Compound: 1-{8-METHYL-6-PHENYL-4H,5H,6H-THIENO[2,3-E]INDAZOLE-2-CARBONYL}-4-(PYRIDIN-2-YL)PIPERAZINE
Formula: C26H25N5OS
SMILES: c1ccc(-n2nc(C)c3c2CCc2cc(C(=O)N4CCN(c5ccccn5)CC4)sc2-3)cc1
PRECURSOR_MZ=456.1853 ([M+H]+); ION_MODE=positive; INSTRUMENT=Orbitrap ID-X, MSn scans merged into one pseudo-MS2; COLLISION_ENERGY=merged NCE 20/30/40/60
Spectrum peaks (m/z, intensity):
77.039:101[C6H5+] 91.054:53 95.049:47 117.057:42[C8H7N+] 152.062:53 178.065:41 179.073:32 180.081:102 205.076:88 206.084:78 219.092:65 220.100:38 221.107:778 222.037:41[C14H8NS+] 223.045:66[C14H9NS+] 231.092:34 232.100:31 250.056:57[C15H10N2S+] 265.079:450[C16H13N2S+] 293.074:999[C17H13N2OS+]
